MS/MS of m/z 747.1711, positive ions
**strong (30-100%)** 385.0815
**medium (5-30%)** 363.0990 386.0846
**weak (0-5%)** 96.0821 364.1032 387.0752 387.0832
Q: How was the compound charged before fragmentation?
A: [2M+Na]+
Q: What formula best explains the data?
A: C15H17F3N2O3S
Q: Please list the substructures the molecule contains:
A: amide; sulfonamide; benzene ring; trifluoromethyl
Q: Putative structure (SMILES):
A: c1cc(C(=O)NCC(F)(F)F)ccc1S(=O)(=O)N(CC=C)C1CC1
Q: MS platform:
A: Bruker timsTOF Pro 2
Q: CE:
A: stepped 20/40/60 eV
Q: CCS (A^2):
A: 263.0
